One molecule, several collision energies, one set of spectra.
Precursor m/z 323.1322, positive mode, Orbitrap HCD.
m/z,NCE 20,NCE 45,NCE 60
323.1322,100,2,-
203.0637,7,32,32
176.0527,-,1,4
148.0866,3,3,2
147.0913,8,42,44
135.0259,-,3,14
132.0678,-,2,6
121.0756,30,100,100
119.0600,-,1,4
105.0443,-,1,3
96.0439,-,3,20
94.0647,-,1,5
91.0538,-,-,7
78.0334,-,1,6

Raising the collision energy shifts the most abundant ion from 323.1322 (C18H19N4S+) to 121.0756 (C7H9N2+).
Question: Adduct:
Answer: [M+H]+
Question: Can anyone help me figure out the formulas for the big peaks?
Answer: 203.0637 C11H11N2S+; 147.0913 C9H11N2+; 121.0756 C7H9N2+
Question: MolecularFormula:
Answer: C18H18N4S
Question: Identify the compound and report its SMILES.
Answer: c1ccc(-c2csc(N3CCN(c4ccccn4)CC3)n2)cc1
